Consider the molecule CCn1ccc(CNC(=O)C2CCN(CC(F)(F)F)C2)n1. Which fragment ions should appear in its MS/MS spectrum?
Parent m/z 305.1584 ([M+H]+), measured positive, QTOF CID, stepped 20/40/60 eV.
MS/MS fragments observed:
mz         I
81.0449    37
83.0104    3
109.0763   100
110.0215   10
126.1026   3
150.0529   3
152.0686   13
195.0743   2
305.1588   34
